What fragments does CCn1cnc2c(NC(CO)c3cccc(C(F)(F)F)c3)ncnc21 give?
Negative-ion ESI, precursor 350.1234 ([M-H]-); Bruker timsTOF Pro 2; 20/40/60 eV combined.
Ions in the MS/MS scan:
strong (>30%): 320.113
medium (5-30%): 145.027
